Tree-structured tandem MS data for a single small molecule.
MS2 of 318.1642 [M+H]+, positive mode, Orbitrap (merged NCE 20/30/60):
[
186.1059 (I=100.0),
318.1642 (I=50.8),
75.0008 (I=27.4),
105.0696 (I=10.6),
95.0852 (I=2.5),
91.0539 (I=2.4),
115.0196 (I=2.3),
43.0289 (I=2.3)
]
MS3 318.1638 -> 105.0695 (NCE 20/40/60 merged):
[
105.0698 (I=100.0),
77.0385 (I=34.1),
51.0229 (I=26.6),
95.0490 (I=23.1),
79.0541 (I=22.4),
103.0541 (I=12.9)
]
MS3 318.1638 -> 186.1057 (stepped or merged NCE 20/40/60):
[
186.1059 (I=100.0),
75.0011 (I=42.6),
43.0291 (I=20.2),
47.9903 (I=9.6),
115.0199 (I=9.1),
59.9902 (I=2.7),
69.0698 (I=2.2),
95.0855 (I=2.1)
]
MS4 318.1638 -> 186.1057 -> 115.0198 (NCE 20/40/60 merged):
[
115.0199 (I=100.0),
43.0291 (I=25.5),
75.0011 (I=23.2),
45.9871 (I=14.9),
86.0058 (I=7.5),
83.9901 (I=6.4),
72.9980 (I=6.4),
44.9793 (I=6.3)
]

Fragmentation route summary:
C17H24N3OS+ -(C9H15N3OS)-> C8H9+
C17H24N3OS+ -(C9H8O)-> C8H16N3S+ -(C5H11)-> C3H5N3S+
Molecular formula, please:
C17H23N3OS
Enter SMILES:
CCCCCCc1nnc(NC(=O)CCc2ccccc2)s1
